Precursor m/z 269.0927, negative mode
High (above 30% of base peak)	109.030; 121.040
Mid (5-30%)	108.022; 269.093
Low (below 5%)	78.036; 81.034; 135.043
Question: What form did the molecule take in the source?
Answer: [M-H]-
Question: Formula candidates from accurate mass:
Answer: C15H14N2O3 (-1.7 ppm), C13H13F3N2O (+7.3 ppm), C11H18N4S2 (+10.0 ppm); 28 CHNOPSFCl formulas within 10 ppm
Question: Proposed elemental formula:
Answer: C15H14N2O3
Question: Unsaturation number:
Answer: 10
Question: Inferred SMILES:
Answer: O=C(NCC1COc2ccccc2O1)c1ccncc1
Question: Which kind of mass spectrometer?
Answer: Bruker timsTOF Pro 2
Question: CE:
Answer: 20/40/60 eV combined
Question: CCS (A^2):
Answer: 162.0
